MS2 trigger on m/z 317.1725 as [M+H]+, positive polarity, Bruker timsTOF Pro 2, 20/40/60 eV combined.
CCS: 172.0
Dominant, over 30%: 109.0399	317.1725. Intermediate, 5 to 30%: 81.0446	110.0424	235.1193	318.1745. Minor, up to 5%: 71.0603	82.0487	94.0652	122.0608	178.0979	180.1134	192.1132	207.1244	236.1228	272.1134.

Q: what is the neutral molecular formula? C15H20N6O2
Identify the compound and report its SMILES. n1c(C2CCN(C(=O)c3cncn3C)C2)cc(O)nc1N(C)C
